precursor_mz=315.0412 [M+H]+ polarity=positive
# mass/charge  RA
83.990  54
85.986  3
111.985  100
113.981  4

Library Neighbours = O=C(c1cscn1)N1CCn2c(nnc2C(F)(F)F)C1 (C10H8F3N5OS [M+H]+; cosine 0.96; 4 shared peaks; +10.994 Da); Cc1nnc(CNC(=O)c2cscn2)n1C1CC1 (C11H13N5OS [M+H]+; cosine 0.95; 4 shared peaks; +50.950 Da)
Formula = C13H9F3N2O2S
Fragments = 111.985 C4H2NOS+, 83.990 C3H2NS+
Smiles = O=C(c1cscn1)N1CCOc2ccc(C(F)(F)F)cc21
Instrument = Bruker timsTOF Pro 2
Collision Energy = 60 eV
Ccs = 161.7
